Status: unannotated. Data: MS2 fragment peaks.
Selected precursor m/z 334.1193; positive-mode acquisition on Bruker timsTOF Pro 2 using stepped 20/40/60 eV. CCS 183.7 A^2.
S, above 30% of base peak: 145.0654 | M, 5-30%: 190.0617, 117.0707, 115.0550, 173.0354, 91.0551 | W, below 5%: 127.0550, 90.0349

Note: [M+H]+ assumed; M = 334.1193 - 1.0073 = 333.1120 Da.
How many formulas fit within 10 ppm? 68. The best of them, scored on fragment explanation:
C12H15N9OS 0.0 ppm, 100%
C16H16FN3O4 -1.4 ppm, 100%
C19H15N3O3 +2.0 ppm, 100%
C17H20NO4P -2.9 ppm, 100%
Rather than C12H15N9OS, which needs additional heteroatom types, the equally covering C19H15N3O3 is selected (+2.0 ppm, RDBE 14).
Which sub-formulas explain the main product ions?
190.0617 C9H8N3O2+, loss of C10H8O
173.0354 C9H5N2O2+, loss of C10H11NO
145.0654 C10H9O+, loss of C9H7N3O2
127.0550 C10H7+, loss of C9H9N3O3
117.0707 C9H9+, loss of C10H7N3O3
115.0550 C9H7+, loss of C10H9N3O3
91.0551 C7H7+, loss of C12H9N3O3
Fragment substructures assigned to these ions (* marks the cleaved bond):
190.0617 *NC(=O)c1n[nH]c2ccccc2c1=O
173.0354 *C(=O)c1n[nH]c2ccccc2c1=O
145.0654 *C(C)c1cc2ccccc2o1
Confirmed: CC(NC(=O)c1n[nH]c2ccccc2c1=O)c1cc2ccccc2o1 (C19H15N3O3).
